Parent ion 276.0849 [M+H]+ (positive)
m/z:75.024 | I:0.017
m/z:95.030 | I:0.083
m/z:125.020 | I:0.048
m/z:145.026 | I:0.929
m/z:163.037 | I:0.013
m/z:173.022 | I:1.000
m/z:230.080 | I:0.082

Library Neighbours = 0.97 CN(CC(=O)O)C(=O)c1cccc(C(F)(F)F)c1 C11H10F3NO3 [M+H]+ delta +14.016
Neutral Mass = 275.0769
Formula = C12H12F3NO3
Neutral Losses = CH2O2 (formic acid (or H2O + CO)) to 230.080
Smiles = c1cc(C(=O)N(C)C(C)C(=O)O)ccc1C(F)(F)F
Instrument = Bruker timsTOF Pro 2
Collision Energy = 20/40/60 eV combined
